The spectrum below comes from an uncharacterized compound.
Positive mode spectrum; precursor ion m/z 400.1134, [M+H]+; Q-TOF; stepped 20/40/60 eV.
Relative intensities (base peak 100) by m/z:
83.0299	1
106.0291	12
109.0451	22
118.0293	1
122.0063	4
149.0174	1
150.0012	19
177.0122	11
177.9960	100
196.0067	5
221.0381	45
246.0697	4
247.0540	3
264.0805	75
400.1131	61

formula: C20H18FN3O3S
smiles: O=C(Cc1ccccc1F)N1CCN(C(=O)c2csc(-c3ccoc3)n2)CC1
